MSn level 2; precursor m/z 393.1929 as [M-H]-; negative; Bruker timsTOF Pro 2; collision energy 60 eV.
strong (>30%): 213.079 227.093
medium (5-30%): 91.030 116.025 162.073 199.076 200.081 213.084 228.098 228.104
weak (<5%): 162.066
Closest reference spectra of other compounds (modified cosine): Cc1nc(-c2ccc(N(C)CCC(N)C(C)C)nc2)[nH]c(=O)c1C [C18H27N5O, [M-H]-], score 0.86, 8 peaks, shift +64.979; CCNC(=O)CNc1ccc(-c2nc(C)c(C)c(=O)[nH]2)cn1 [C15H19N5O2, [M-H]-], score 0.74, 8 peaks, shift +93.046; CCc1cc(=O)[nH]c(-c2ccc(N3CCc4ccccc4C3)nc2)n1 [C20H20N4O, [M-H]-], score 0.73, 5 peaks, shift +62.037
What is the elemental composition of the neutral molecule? C22H26N4O3
Product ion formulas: 227.093 C12H11N4O-, 213.079 C11H9N4O-, 91.030 C5H3N2-
Annotation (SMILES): n1cc(-c2nc(C)c(C)c(=O)[nH]2)ccc1N(C)Cc1cc(OC)c(OC)cc1C
